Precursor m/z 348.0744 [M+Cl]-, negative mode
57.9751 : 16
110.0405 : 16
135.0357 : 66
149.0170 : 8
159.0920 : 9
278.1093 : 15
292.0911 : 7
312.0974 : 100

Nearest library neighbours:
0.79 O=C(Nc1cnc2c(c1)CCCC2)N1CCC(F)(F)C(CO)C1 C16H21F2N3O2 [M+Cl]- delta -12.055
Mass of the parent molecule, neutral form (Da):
313.1049
MolecularFormula:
C17H16FN3S
Fragmentation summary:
312.0974 C17H15FN3S-; 292.0911 C17H14N3S-; 159.0920 C10H11N2-; 110.0405 C6H5FN-; 57.9751 CNS-
Determine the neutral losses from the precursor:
ClH (hydrogen chloride) to 312.0974
Can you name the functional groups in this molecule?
aniline nitrogen, benzene ring, indole, aryl fluoride
Best-matching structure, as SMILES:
c1cccc2[nH]cc(CCNC(=S)Nc3ccccc3F)c12
Instrument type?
Orbitrap ID-X
Energy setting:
stepped or merged NCE 15/20/60
